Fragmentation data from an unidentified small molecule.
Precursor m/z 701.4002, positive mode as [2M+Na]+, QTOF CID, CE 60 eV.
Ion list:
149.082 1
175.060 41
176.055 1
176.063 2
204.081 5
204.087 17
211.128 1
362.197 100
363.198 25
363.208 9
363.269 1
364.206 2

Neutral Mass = 339.2059
Precursor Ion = C38H50N10NaO2+
Formula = C19H25N5O
Rdbe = 10
Name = N-[1-(4-methyl-4H-1,2,4-triazol-3-yl)ethyl]-6-phenyl-7-azabicyclo[4.2.0]octane-7-carboxamide
Smiles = CC(NC(=O)N1CC2CCCCC21c1ccccc1)c1nncn1C
